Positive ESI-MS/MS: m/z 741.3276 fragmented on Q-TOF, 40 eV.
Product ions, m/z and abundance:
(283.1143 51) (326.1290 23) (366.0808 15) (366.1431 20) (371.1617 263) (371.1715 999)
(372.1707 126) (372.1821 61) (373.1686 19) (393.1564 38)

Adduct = [2M+H]+
Formula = C17H21F3N4O2
